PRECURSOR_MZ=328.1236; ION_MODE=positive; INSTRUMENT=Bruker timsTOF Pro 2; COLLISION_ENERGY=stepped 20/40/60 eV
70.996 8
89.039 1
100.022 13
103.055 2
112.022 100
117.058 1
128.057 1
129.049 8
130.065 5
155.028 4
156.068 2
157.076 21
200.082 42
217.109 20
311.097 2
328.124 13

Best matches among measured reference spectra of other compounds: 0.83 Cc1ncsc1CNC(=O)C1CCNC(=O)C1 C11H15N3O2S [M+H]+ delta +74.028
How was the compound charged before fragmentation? [M+H]+
Neutral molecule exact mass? 327.1154
Assigned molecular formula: C16H17N5OS
Looking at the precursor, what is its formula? C16H18N5OS+
SMILES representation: Cc1ncc(CNC(=O)NCc2cccc(-n3cccn3)c2)s1
